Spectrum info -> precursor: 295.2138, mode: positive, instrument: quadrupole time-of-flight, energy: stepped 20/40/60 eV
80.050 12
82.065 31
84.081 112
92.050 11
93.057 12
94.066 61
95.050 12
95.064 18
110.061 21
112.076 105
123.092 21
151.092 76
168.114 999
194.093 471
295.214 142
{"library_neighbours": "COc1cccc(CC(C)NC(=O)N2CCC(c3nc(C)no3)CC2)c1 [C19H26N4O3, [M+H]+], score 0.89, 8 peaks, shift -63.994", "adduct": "[M+H]+", "neutral_mass": "294.2056", "candidate_formulas": "C13H31N2O3P (-2.4 ppm), C14H31ClN2O2 (-3.0 ppm), C15H26N4O2 (+3.2 ppm), C10H27ClN8 (+6.1 ppm); 10 CHNOPSFCl formulas within 10 ppm", "formula": "C15H26N4O2", "name": "N-(2-ethylbutyl)-4-(3-methyl-1,2,4-oxadiazol-5-yl)piperidine-1-carboxamide", "smiles": "O=C(NCC(CC)CC)N1CCC(c2nc(C)no2)CC1"}
